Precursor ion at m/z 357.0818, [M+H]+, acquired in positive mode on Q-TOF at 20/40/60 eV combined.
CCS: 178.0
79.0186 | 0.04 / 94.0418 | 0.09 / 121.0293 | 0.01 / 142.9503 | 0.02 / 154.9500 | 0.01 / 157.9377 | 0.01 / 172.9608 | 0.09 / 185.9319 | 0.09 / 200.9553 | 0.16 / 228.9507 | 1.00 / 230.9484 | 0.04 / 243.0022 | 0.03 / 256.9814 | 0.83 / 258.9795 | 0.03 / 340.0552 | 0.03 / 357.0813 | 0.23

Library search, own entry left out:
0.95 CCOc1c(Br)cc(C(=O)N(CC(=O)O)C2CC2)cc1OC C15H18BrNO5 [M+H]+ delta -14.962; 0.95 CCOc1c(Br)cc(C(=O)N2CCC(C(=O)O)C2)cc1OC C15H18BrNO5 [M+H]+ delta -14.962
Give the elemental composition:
C15H21BrN2O3
Which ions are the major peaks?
256.9814 C10H10BrO3+; 228.9507 C8H6BrO3+; 200.9553 C7H6BrO2+; 172.9608 C6H6BrO+; 94.0418 C6H6O+
Name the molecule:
1-(3-bromo-4-ethoxy-5-methoxybenzoyl)piperidin-4-amine
Inferred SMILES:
CCOc1c(Br)cc(C(=O)N2CCC(N)CC2)cc1OC
